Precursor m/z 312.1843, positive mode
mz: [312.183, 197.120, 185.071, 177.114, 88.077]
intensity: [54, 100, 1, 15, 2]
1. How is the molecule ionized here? [M+H]+
2. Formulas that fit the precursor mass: C13H29NO5S (+1.2 ppm), C16H26ClN3O (+1.9 ppm), C15H31Cl2NO (-4.0 ppm), C14H22FN5O2 (+4.1 ppm); 21 CHNOPSFCl formulas within 10 ppm
3. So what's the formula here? C14H22FN5O2
4. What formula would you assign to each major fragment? 197.120 C9H14FN4+
5. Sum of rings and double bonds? 6
6. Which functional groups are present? amide, tertiary amine, morpholine, pyrrolidine
7. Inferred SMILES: c1(CN2CC(F)CC2C(=O)N2CCOCC2)n[nH]c(CC)n1
8. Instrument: Bruker timsTOF Pro 2
9. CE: 20 eV
10. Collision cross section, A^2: 171.3
